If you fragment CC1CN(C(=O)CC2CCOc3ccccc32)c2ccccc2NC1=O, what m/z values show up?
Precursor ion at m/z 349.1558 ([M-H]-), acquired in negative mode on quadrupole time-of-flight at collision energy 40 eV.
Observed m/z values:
117.0459 100
119.0599 76
175.0880 32
118.0444 16
133.0406 12
147.0805 9
217.0780 9
